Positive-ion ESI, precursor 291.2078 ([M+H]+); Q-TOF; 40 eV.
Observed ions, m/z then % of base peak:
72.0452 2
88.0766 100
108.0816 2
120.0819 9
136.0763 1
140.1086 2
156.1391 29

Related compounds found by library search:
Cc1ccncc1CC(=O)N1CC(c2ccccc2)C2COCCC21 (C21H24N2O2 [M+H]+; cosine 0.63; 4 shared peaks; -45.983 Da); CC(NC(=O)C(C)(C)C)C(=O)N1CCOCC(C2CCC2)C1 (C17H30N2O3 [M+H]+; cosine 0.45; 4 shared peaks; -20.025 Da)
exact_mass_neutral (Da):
290.1994
Molecular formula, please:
C17H26N2O2
Structure, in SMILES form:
c1cccc(C)c1NC(=O)CN(CCOC)C1CCCC1
